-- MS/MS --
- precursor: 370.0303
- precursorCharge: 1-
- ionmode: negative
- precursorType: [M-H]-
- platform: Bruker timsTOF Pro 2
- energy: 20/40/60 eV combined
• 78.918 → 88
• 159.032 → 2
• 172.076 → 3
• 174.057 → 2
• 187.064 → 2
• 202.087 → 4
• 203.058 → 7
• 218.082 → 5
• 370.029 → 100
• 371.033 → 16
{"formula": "C15H18BrNO5", "precursor_ion": "C15H17BrNO5-", "fragments": "218.082 C12H12NO3-, 203.058 C11H9NO3-, 78.918 Br-", "smiles": "CCOc1c(Br)cc(C(=O)N2CCCC2C(=O)O)cc1OC"}
